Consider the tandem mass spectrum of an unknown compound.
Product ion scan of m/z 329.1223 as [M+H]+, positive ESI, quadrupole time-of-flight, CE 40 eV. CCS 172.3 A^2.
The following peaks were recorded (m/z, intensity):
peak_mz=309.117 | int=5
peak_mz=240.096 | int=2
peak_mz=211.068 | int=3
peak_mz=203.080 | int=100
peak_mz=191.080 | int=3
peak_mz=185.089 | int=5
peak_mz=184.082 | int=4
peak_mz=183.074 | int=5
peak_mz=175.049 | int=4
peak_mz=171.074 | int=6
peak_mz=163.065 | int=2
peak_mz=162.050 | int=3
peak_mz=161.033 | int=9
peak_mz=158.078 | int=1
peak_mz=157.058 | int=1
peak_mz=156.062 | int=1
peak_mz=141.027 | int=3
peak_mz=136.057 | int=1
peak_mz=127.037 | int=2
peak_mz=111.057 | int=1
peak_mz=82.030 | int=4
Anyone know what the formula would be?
C14H15F3N4O2
Which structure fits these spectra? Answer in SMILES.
O=C(Cn1nc(C(F)(F)F)c2c1CCCC2)NCc1ccno1
